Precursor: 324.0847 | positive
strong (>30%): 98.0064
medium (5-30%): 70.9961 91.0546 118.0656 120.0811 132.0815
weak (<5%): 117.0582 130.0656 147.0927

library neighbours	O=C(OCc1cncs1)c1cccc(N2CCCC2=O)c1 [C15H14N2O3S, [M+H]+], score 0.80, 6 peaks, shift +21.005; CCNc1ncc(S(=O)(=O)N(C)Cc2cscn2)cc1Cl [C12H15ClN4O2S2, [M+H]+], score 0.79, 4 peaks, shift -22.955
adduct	[M+H]+
neutral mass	323.0762
candidate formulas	C14H17N3O2S2 (+3.7 ppm), C19H11F2NO2 (+5.1 ppm), C16H15F2NO2S (-5.4 ppm); 73 CHNOPSFCl formulas within 10 ppm
formula	C14H17N3O2S2
diagnostic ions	91.0546 = benzyl/tropylium
smiles	CS(=O)(=O)N1CCN(Cc2cncs2)Cc2ccccc21
instrument	Bruker timsTOF Pro 2
collision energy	60 eV
